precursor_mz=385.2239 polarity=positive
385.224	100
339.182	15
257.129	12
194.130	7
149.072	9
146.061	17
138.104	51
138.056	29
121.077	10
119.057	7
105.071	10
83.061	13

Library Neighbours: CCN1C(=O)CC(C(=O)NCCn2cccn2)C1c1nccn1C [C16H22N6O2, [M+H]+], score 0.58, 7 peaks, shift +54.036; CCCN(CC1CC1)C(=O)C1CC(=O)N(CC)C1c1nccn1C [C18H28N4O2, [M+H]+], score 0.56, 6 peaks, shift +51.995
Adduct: [M+H]+
Candidate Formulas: C21H28N4O3 (+1.3 ppm), C17H32F3N2O2P (+3.3 ppm), C16H37ClN4S2 (+4.7 ppm), C15H33ClN4O5 (+7.0 ppm), C19H27F3N4O (+7.6 ppm); 58 CHNOPSFCl formulas within 10 ppm
Formula: C21H28N4O3
Smiles: c1ccc(COCC)c(CNC(=O)C2CC(=O)N(CC)C2c2nccn2C)c1
Instrument: Bruker timsTOF Pro 2
Collision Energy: 20/40/60 eV combined
Ccs: 189.2
